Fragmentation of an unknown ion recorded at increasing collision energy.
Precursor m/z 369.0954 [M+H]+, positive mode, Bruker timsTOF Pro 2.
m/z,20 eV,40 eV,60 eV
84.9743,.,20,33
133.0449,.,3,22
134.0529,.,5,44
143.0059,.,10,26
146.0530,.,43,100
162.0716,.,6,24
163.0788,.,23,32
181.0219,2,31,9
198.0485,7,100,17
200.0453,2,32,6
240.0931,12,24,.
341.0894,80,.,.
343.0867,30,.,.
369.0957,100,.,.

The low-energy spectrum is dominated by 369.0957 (C16H19ClFN4OS+), the high-energy spectrum by 146.0530 (C10H7F+).
fragments: 198.0485 C10H10ClFN+; 181.0219 C10H7ClF+; 163.0788 C10H10FN+; 162.0716 C10H9FN+; 146.0530 C10H7F+; 143.0059 C7H5ClF+; 134.0529 C9H7F+; 133.0449 C9H6F+
formula: C16H18ClFN4OS
smiles: CC(C)N1CCC(NC(=O)c2csnn2)C1c1ccc(Cl)c(F)c1
name: N-[2-(4-chloro-3-fluorophenyl)-1-(propan-2-yl)pyrrolidin-3-yl]-1,2,3-thiadiazole-4-carboxamide
